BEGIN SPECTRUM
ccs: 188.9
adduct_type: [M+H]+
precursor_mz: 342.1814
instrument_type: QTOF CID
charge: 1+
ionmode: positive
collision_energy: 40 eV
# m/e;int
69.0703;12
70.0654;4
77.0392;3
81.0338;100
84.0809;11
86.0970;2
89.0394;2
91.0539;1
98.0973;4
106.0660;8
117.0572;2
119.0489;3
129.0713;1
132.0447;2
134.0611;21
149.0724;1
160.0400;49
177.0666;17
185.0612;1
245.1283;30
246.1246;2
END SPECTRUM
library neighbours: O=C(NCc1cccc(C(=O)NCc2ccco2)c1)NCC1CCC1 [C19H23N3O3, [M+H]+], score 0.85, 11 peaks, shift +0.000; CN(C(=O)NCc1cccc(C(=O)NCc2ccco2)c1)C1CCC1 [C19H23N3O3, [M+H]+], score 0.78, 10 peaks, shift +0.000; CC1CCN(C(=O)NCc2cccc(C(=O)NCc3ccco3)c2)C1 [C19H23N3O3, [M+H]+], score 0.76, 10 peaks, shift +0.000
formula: C19H23N3O3
precursor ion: C19H24N3O3+
fragments: 245.1283 C14H17N2O2+; 177.0666 C9H9N2O2+; 160.0400 C9H6NO2+; 134.0611 C8H8NO+; 81.0338 C5H5O+
diagnostic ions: 77.0392 = phenyl
rdbe: 10
groups: amide; urea; benzene ring; furan
smiles: CC1CC(NC(=O)NCc2cccc(C(=O)NCc3ccco3)c2)C1
